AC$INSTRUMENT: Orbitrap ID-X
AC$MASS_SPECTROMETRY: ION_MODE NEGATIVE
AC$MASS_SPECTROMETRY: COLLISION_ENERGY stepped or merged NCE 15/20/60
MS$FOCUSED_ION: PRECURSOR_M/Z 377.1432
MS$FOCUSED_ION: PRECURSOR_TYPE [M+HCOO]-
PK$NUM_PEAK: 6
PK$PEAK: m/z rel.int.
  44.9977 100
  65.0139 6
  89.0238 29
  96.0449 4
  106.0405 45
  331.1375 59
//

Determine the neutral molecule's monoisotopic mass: 332.1449
Candidate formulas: C17H18F2N4O (+0.4 ppm), C11H20N6O6 (+1.7 ppm), C15H23F2N2O2P (-4.6 ppm); 25 CHNOPSFCl formulas within 5 ppm
What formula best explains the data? C17H18F2N4O
DBE: 10
Canonical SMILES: O=C(C1NCc2[nH]ncc21)N1CCC(c2cccc(F)c2F)CC1
